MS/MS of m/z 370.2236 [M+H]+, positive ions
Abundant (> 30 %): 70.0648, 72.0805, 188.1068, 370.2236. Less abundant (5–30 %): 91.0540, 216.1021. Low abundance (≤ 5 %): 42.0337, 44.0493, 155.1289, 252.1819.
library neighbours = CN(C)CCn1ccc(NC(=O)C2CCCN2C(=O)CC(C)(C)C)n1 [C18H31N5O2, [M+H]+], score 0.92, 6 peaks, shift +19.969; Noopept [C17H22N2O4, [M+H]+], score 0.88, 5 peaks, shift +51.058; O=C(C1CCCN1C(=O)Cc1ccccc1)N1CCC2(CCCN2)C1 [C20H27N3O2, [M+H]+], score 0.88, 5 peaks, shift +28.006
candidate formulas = C20H27N5O2 (-0.4 ppm), C15H28ClN9 (+1.9 ppm), C17H28FN5O3 (-3.5 ppm); 16 CHNOPSFCl formulas within 5 ppm
formula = C20H27N5O2
fragments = 216.1021 C13H14NO2+, 188.1068 C12H14NO+, 91.0540 C7H7+, 72.0805 C4H10N+, 70.0648 C4H8N+
rdbe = 10
smiles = C(=O)(Cc1ccccc1)N1CCCC1C(=O)Nc1ccn(CCN(C)C)n1
instrument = Orbitrap ID-X
collision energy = NCE 20/30/60 merged
